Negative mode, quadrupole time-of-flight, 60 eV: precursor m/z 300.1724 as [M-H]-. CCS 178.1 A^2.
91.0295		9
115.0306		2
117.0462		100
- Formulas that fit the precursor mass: C14H24FN3O3 (-1.6 ppm), C17H23N3O2 (+2.2 ppm), C12H24ClN7 (+5.0 ppm); 15 CHNOPSFCl formulas within 10 ppm
- Which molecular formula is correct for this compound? C17H23N3O2
- Give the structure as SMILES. COC1(CNC(=O)c2ccc3nccn3c2)CCC(C)CC1
